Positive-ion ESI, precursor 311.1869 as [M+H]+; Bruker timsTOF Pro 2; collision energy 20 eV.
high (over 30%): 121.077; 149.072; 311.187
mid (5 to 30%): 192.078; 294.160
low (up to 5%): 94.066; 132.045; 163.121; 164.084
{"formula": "C18H22N4O", "groups": "amide, primary amine, secondary amine, benzene ring, pyridine, pyrrolidine", "smiles": "NC(Cc1ccccn1)C(=O)NC1CNCC1c1ccccc1"}
